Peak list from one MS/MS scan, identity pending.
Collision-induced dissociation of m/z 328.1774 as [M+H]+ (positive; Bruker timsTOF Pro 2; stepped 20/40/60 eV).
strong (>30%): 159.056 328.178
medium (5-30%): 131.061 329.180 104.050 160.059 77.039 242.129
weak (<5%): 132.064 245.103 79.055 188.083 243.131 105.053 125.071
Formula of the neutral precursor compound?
C17H21N5O2
Putative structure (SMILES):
Cc1ccn2cc(C(=O)N3CCC(N4CCNC4=O)CC3)nc2c1
